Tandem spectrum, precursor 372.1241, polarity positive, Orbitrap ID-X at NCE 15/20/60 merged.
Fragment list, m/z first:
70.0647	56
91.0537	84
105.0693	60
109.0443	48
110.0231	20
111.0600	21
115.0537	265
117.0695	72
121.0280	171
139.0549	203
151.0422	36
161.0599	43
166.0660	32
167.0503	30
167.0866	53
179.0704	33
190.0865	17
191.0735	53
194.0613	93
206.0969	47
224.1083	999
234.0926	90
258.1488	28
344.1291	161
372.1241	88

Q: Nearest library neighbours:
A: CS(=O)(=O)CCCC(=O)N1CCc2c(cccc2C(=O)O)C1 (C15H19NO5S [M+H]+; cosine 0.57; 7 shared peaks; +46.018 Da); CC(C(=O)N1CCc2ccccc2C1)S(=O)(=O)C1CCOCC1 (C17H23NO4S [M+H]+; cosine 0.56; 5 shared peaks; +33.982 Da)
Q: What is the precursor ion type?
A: [M+H]+
Q: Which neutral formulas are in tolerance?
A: C20H18FNO5 (-0.2 ppm), C11H20F2N5O5P (-0.5 ppm), C16H23ClN3O3P (+0.7 ppm), C13H21ClF3N5S (+2.7 ppm), C13H16ClF2N9 (-4.6 ppm); 52 CHNOPSFCl formulas within 5 ppm
Q: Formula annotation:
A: C20H18FNO5
Q: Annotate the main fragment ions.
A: 344.1291 C19H19FNO4+, 224.1083 C12H15FNO2+, 139.0549 C8H8FO+, 121.0280 C7H5O2+, 115.0537 C9H7+
Q: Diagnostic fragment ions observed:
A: 109.0443 = fluorobenzyl
Q: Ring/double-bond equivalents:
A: 12
Q: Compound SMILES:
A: CCC1Oc2ccccc2C(=O)N(CC(=O)c2cc(F)ccc2OC)C1=O
